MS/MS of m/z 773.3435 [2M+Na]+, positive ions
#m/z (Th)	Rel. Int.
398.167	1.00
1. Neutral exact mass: 375.1770
2. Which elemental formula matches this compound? C17H24F3N3O3
3. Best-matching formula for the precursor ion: C34H48F6N6NaO6+
4. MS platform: Bruker timsTOF Pro 2
5. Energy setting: 20/40/60 eV combined
6. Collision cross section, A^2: 267.3
